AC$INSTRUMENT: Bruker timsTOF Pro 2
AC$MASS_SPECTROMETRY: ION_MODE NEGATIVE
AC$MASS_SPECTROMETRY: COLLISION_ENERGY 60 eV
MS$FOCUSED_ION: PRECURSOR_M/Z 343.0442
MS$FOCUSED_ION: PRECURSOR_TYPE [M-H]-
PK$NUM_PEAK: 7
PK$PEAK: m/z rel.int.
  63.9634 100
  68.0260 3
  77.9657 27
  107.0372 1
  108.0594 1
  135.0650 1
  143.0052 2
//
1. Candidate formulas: C13H14ClFN4O2S (+1.4 ppm), C12H14FN4O3PS (+1.9 ppm), C19H11F3OS (+9.3 ppm); 128 CHNOPSFCl formulas within 10 ppm
2. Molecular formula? C13H14ClFN4O2S
3. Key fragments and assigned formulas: 77.9657 NO2S-, 63.9634 O2S-
4. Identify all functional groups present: sulfonamide, benzene ring, aryl fluoride, aryl chloride
5. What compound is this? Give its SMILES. O=S(=O)(Cc1ccc(F)c(Cl)c1)NC1CCCn2ncnc21
